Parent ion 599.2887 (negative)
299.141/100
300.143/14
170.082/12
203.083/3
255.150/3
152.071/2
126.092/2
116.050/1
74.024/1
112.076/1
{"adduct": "[2M-H]-", "formula": "C17H20N2O3", "precursor_ion": "C34H39N4O6-", "fragments": "299.141 C17H19N2O3-; 170.082 C8H12NO3-", "smiles": "O=C(NC(Cc1c[nH]c2ccccc12)C(=O)O)C1CCCC1", "instrument": "Bruker timsTOF Pro 2", "collision_energy": "stepped 20/40/60 eV", "ccs": "240.1"}
